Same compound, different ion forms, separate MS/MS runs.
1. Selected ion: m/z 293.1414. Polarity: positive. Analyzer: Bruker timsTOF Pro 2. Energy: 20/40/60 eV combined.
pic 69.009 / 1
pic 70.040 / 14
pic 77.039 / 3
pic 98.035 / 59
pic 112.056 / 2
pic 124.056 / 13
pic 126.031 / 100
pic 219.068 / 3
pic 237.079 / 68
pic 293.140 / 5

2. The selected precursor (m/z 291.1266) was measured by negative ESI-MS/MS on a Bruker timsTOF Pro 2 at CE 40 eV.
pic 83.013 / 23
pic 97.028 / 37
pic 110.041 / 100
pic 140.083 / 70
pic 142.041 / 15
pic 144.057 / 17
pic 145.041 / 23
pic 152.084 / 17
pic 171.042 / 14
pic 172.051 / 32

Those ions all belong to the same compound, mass 292.1341 from 293.1414 as [M+H]+; 292.1339 from 291.1266 as [M-H]-.
What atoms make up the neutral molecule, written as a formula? C14H17FN4O2
Which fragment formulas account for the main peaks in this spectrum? from the [M-H]- precursor, 140.083 C6H10N3O-; 110.041 C6H5FN-
Predicted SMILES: CC(C)(C)n1ncn(CC(=O)Nc2ccccc2F)c1=O
